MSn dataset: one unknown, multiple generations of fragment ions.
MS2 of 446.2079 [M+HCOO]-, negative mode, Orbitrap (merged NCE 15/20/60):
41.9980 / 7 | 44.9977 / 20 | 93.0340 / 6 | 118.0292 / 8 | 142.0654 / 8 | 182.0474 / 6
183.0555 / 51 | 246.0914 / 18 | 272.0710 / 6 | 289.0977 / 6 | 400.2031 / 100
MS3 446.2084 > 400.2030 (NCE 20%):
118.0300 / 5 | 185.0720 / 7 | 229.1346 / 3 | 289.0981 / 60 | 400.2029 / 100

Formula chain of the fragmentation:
C26H28N3O4- -(CH2O2)-> C25H26N3O2-
formula	C25H27N3O2
smiles	Cc1nc2ccccc2cc1C(=O)NC1CC2(CCN(C)CC2)Oc2ccccc21
